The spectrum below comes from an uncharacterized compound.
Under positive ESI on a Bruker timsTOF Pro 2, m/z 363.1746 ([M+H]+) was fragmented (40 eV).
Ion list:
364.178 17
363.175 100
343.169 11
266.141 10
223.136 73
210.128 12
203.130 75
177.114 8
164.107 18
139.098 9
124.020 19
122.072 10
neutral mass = 362.1667
precursor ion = C17H21F2N6O+
fragments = 343.169 C17H20FN6O+, 266.141 C12H17FN5O+, 124.020 C6H3FNO+
neutral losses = FH (hydrogen fluoride) to 343.169
formula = C17H20F2N6O
rdbe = 10
groups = amide, aniline nitrogen, pyridine, pyrrolidine, pyrimidine, aryl fluoride
smiles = CN(C)c1nccc(N2CC(F)CC2CNC(=O)c2ccncc2F)n1
